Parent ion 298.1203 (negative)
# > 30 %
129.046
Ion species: [M-H]-. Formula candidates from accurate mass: C9H17N9OS (-0.3 ppm), C8H19ClFN7O2 (+1.0 ppm), C16H17N3O3 (+2.0 ppm), C16H20ClF2N (+7.8 ppm); 31 CHNOPSFCl formulas within 10 ppm. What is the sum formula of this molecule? C16H17N3O3. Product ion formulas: 129.046 C8H5N2-. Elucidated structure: C1(C)CCC(C(=O)O)CN1C(=O)c1ccc2nccnc2c1. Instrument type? Bruker timsTOF Pro 2. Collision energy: 60 eV. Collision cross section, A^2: 177.8.
